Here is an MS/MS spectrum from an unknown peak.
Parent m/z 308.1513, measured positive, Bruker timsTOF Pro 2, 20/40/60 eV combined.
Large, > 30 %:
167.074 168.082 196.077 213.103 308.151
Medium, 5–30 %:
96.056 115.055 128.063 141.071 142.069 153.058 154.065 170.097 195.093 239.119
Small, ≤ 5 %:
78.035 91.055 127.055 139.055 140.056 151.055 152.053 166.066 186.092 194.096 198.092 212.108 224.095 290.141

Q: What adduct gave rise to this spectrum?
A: [M+H]+
Q: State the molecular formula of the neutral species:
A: C17H17N5O
Q: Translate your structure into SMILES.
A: Cc1ccc(-c2cncc(C(=O)NC(C)c3nc[nH]n3)c2)cc1
Q: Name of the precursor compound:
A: 5-(4-methylphenyl)-N-[1-(1H-1,2,4-triazol-3-yl)ethyl]pyridine-3-carboxamide
